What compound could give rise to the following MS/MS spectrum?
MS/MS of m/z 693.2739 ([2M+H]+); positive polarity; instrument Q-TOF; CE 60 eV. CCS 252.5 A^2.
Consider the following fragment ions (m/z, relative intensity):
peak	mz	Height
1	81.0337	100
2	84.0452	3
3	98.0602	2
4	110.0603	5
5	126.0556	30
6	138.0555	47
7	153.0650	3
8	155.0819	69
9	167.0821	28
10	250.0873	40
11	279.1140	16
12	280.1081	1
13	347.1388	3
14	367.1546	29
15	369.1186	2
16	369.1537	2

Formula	C18H19FN2O4
Smiles	O=C(NCCOc1cccc(F)c1)C1CC(=O)N(Cc2ccco2)C1
Name	N-[2-(3-fluorophenoxy)ethyl]-1-[(furan-2-yl)methyl]-5-oxopyrrolidine-3-carboxamide
